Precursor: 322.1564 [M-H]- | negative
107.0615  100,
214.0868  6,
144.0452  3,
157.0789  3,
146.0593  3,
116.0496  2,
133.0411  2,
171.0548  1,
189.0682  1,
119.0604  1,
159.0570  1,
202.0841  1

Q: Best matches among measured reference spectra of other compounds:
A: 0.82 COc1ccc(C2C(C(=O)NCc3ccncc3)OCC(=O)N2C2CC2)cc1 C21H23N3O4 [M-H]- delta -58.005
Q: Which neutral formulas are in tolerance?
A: C19H21N3O2 (+0.9 ppm), C16H22FN3O3 (-2.6 ppm), C14H22ClN7 (+3.6 ppm), C17H26NO3P (-4.2 ppm), C9H22FN9OS (-4.7 ppm); 29 CHNOPSFCl formulas within 10 ppm
Q: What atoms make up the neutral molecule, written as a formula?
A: C19H21N3O2
Q: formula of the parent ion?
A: C19H20N3O2-
Q: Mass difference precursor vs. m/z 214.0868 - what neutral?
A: C6H8N2
Q: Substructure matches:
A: amide; lactam; benzene ring; pyridine
Q: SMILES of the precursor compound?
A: Cc1ccc(CN2CC(C(=O)Nc3ncccc3C)CC2=O)cc1
Q: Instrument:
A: Bruker timsTOF Pro 2
Q: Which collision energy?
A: 40 eV
Q: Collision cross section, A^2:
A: 184.4
